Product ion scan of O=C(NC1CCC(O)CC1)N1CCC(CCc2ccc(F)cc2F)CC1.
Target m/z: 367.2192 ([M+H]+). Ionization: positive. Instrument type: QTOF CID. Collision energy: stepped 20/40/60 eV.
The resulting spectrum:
peak_mz,I,assignment
367.220,1.00,C20H29F2N2O2+
269.147,0.07,C14H19F2N2O+
252.120,0.19,C14H16F2NO+
226.141,0.81,C13H18F2N+
167.068,0.04,C10H9F2+
153.052,0.06,C9H7F2+
141.052,0.02,C8H7F2+
127.037,0.54,C7H5F2+
CCS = 198.1
